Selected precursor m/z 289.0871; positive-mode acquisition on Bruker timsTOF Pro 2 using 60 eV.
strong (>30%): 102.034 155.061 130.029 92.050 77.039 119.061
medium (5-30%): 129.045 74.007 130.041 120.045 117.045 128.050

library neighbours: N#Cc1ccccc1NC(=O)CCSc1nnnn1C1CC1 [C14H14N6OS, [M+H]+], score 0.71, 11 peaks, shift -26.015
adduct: [M+H]+
formula: C12H12N6OS
fragments: 155.061 C10H7N2+; 130.029 C8H4NO+; 102.034 C7H4N+
diagnostic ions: 77.039 = phenyl
smiles: Cn1nnnc1SCCC(=O)Nc1ccccc1C#N
